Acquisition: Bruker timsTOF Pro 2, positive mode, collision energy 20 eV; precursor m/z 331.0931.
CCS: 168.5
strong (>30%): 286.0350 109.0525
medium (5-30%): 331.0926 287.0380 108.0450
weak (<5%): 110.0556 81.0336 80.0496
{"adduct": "[M+H]+", "neutral_mass": "330.0850", "formula": "C14H16F2N2O3S", "groups": "tertiary amine; sulfonamide; benzene ring; furan; aryl fluoride", "smiles": "C(CNS(=O)(=O)c1cc(F)ccc1F)(c1ccco1)N(C)C"}
